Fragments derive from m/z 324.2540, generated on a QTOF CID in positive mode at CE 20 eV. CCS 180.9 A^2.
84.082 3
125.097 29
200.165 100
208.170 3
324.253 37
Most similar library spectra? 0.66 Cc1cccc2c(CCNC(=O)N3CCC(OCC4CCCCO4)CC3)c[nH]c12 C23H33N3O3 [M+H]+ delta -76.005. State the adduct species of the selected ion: [M+H]+. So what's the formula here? C19H33NO3. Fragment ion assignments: 200.165 C11H22NO2+; 125.097 C8H13O+; 84.082 C5H10N+. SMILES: CC1(C)C(C(=O)N2CCC(OCC3CCCCO3)CC2)C1(C)C.
